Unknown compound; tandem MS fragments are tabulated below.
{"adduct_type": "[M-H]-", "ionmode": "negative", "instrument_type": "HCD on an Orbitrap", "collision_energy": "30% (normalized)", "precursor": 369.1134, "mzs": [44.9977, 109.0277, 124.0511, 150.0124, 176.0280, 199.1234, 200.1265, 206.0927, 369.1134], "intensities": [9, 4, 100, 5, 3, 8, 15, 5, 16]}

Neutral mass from [M-H]-: 369.1134 + 1.0073 = 370.1207 Da.
Taking C17H18N6O2S from the 60 candidates at 5 ppm (-1.4 ppm error, RDBE 12).
Explained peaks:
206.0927 C10H12N3O2-, loss of C7H5N3S
150.0124 C6H4N3S-, loss of C11H13N3O2
124.0511 C5H6N3O-, loss of C12H11N3OS
Fragmentation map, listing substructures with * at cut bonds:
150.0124 *N(*)c1ncnc2sccc12
124.0511 *Nc1cc(OC)ncn1
Confirmed: c12ncnc(N3CCCC(C(=O)Nc4cc(OC)ncn4)C3)c1ccs2 (C17H18N6O2S).
